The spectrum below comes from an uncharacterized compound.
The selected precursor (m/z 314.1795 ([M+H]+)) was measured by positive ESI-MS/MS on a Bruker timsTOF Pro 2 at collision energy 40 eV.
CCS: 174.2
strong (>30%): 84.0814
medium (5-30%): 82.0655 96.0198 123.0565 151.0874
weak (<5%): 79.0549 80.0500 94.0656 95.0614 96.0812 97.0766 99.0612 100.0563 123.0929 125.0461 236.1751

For [M+H]+ the neutral molecule weighs 314.1795 - 1.0073 = 313.1722.
Tolerance 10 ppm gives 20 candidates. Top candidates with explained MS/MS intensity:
C16H25ClFN3 +0.4 ppm, 94%
C14H21F2N5O +2.6 ppm, 100%
C12H26F2N3O2P -2.7 ppm, 94%
C14H24FN5S -4.5 ppm, 94%
C13H23N5O4 -8.9 ppm, 97%
No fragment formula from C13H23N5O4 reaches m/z 100.0563, yet C14H21F2N5O explains it as C5H7FN+.
With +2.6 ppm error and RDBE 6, C14H21F2N5O fits the fragments better than the alternatives.
Explained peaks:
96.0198 C3H2N3O+, loss of C11H20F2N2
94.0656 C6H8N+, loss of C8H14F2N4O
84.0814 C5H10N+, loss of C9H12F2N4O; tetrahydropyridinium (piperidine type)
82.0655 C5H8N+, loss of C9H14F2N4O
Structure: CC1(CCNC(=O)c2cnnn2C2CCNCC2)CC1(F)F (C14H21F2N5O).
